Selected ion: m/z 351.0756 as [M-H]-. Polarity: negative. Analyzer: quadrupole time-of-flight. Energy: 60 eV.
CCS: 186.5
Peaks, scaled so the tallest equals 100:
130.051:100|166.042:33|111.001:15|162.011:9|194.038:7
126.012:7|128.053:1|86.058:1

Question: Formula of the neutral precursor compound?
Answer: C16H17ClN2O5
Question: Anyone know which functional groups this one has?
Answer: carboxylic acid, amide, lactam, benzene ring, morpholine, aryl chloride
Question: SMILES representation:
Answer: O=C(O)C1COCCN1C(=O)C1CCN(c2ccc(Cl)cc2)C1=O
